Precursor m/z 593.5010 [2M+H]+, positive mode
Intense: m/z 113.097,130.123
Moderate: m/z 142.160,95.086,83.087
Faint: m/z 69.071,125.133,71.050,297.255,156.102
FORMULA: C17H32N2O2
SMILES: CC1CC(C)CC(CNC(=O)NCC2CCOCC2C)C1
INSTRUMENT: Bruker timsTOF Pro 2
COLLISION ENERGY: 60 eV
CCS: 260.0
